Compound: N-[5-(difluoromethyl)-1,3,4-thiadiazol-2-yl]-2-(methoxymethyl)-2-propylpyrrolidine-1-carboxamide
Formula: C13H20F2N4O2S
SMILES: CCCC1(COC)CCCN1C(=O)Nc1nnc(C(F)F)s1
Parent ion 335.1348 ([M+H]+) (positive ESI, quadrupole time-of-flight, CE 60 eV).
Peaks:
High (over 30%):
79.0545 [C6H7+] / 81.0701 [C6H9+] / 82.0653 [C5H8N+] / 85.9697 / 96.0812 [C6H10N+] / 110.0962 [C7H12N+] / 124.1126 [C8H14N+] / 126.1282 [C8H16N+] / 128.0712 / 157.9825 / 177.9887 [C4H2F2N3OS+]
Mid (5 to 30%):
80.0499 / 84.0811 [C5H10N+] / 91.0541 [C7H7+] / 96.0452 / 101.9811 [C3HFNS+] / 109.0884 / 109.1016 [C8H13+] / 110.0607 / 152.0095 [C3H4F2N3S+]
